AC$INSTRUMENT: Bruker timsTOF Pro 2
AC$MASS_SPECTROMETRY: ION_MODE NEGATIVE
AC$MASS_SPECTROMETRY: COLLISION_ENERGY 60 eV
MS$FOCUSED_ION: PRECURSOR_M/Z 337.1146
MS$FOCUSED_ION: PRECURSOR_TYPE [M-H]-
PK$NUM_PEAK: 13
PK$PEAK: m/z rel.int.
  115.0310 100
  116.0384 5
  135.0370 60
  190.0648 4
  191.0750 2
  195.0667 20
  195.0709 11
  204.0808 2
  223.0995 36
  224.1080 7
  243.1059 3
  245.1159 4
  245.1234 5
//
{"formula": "C15H19FN4O2S", "smiles": "CCS(=O)(=O)Nc1cc(-c2nnc3n2CCCCC3)ccc1F", "name": "N-(2-fluoro-5-{5H,6H,7H,8H,9H-[1,2,4]triazolo[4,3-a]azepin-3-yl}phenyl)ethane-1-sulfonamide"}
